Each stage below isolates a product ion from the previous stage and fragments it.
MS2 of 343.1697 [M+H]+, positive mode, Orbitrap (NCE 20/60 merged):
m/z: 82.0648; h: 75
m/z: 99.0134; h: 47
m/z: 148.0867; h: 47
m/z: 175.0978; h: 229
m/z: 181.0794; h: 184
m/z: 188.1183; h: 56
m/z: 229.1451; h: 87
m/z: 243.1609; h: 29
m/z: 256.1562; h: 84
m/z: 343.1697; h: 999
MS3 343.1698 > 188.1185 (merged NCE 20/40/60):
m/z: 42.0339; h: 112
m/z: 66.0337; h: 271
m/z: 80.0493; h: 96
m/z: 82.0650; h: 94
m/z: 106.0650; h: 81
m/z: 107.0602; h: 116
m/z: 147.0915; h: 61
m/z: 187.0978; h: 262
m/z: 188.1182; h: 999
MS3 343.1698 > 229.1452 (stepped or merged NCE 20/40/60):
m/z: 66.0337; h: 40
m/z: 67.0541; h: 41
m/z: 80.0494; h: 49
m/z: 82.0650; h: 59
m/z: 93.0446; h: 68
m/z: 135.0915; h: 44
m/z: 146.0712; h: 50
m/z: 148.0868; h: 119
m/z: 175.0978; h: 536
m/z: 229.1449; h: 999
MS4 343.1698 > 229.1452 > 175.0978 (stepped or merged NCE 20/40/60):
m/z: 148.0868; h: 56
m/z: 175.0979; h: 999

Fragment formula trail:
C17H23N6S+ -(C6H9N3S)-> C11H14N3+
C17H23N6S+ -(C4H6N2S)-> C13H17N4+ -(C4H6)-> C9H11N4+
1. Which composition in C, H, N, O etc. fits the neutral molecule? C17H22N6S
2. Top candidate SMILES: CCc1nnc(C2CCN(c3cc(C)nc4cc(C)nn34)CC2)s1
